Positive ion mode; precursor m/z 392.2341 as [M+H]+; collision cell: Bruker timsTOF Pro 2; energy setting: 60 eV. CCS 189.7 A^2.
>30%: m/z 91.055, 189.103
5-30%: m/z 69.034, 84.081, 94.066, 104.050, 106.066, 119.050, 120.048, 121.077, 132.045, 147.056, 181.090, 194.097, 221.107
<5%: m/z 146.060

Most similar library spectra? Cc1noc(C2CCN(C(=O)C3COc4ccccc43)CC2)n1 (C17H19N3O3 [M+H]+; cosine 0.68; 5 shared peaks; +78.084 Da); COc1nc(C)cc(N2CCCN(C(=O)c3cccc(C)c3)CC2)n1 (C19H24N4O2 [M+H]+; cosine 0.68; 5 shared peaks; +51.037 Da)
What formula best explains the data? C24H29N3O2
Annotated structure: O=C(NCc1cccc(NC(=O)C2CC2)c1)c1ccc(CN2CCCCC2)cc1
